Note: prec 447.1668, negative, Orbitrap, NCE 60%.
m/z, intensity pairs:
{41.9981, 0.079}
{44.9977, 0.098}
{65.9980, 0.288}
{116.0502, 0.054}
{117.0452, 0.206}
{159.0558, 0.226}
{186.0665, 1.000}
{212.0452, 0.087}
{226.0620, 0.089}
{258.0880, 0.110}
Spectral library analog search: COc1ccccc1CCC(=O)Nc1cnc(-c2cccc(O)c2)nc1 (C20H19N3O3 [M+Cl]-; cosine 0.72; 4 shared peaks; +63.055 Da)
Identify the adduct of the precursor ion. [M+HCOO]-
Neutral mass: 402.1692
Which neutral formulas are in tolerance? C18H23ClN8O (+0.7 ppm), C23H22N4O3 (-1.5 ppm), C18H31ClN4S2 (+1.8 ppm), C20H31FO3S2 (-3.2 ppm); 62 CHNOPSFCl formulas within 5 ppm
Provide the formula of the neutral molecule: C23H22N4O3
Determine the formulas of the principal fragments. 258.0880 C13H12N3O3-, 226.0620 C12H8N3O2-, 212.0452 C11H6N3O2-, 186.0665 C10H8N3O-, 44.9977 CHO2-
Hallmark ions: 41.9981 = cyanate
Structure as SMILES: CCOC(=O)c1nn(-c2ccccc2)c(=O)cc1NCCc1c[nH]c2ccccc12
